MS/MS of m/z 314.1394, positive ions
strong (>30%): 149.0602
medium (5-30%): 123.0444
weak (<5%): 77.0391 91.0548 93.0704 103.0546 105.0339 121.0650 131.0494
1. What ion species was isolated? [M+H]+
2. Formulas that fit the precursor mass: C12H25Cl2N3O2 (-0.8 ppm), C18H19NO4 (+2.3 ppm), C8H18ClF2N9 (-6.6 ppm), C8H21Cl2N9 (+7.7 ppm); 36 CHNOPSFCl formulas within 10 ppm
3. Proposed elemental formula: C18H19NO4
4. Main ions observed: 149.0602 C9H9O2+, 123.0444 C7H7O2+, 121.0650 C8H9O+
5. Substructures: carboxylic acid; tertiary amine; benzene ring
6. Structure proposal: CN(Cc1ccc2c(c1)OCCO2)Cc1ccccc1C(=O)O
7. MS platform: Bruker timsTOF Pro 2
8. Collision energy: 40 eV
9. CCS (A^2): 172.6
